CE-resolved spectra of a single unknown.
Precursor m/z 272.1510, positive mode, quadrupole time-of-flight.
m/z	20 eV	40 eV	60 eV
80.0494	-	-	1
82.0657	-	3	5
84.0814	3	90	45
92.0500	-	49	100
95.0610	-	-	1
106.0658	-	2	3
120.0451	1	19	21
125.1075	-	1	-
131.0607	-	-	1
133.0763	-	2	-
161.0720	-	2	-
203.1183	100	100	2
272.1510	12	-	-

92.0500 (C6H6N+) becomes the base peak at high energy, while 203.1183 (C12H15N2O+) holds that role at low energy.
Precursor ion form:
[M+H]+
Major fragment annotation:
203.1183 C12H15N2O+; 120.0451 C7H6NO+; 92.0500 C6H6N+; 84.0814 C5H10N+
Which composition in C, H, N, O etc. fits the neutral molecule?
C14H17N5O
What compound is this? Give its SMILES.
O=C(Cc1cccnc1)N1CCCC1Cn1ccnn1
